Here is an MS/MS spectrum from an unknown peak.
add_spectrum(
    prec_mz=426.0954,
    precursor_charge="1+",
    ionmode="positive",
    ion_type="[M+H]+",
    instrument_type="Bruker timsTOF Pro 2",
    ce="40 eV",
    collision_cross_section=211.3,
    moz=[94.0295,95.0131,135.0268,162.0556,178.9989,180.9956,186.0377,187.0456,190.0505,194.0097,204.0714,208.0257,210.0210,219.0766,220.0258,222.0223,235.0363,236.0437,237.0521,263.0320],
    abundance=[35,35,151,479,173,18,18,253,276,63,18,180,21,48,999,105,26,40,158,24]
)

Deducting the [M+H]+ adduct from the precursor gives 426.0954 - 1.0073 = 425.0881 Da.
For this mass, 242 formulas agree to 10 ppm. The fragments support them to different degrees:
C16H14F3N7O2S -0.1 ppm, 100%
C18H20FN3O4S2 +0.5 ppm, 100%
C19H24NO4PS2 -0.7 ppm, 100%
C21H17ClFN5S +0.9 ppm, 100%
C21H19N3O3S2 +3.2 ppm, 100%
Parsimony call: C21H19N3O3S2 (+3.2 ppm, RDBE 14) beats C16H14F3N7O2S, which covers the fragments equally but needs more heteroatom kinds.
With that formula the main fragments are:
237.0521 C11H13N2S2+, loss of C10H7NO3
220.0258 C11H10NS2+, loss of C10H10N2O3
219.0766 C11H11N2O3+, loss of C10H9NS2
208.0257 C10H10NS2+, loss of C11H10N2O3
194.0097 C9H8NS2+, loss of C12H12N2O3
190.0505 C10H8NO3+, loss of C11H12N2S2
178.9989 C9H7S2+, loss of C12H13N3O3
162.0556 C9H8NO2+, loss of C12H12N2OS2
94.0295 C5H4NO+, loss of C16H16N2O2S2
Structural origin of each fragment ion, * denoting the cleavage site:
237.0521 *N1CCc2sc(-c3csc(C)n3)cc2C1
220.0258 *CCc1sc(-c2csc(C)n2)cc1C*
190.0505 *C(=O)Cc1nc(-c2ccco2)oc1C
162.0556 *Cc1nc(-c2ccco2)oc1C
Spectrum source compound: Cc1nc(-c2cc3c(s2)CCN(C(=O)Cc2nc(-c4ccco4)oc2C)C3)cs1, C21H19N3O3S2.
